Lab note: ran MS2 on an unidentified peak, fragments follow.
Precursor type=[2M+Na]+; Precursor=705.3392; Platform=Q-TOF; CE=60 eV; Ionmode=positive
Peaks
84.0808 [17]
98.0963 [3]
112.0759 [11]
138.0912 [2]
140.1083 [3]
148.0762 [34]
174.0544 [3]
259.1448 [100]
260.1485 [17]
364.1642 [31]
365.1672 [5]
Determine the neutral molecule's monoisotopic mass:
341.1739
Formula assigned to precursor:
C38H46N6NaO6+
Which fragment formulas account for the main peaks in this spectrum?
364.1642 C19H23N3NaO3+; 259.1448 C15H19N2O2+; 148.0762 C9H10NO+; 112.0759 C6H10NO+; 98.0963 C6H12N+; 84.0808 C5H10N+
Which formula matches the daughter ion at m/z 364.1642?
C19H23N3NaO3+
Best-fit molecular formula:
C19H23N3O3
Give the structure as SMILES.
c1(C)cc(CN2CC(C(=O)N3CCCCC3)Oc3ccccc32)no1
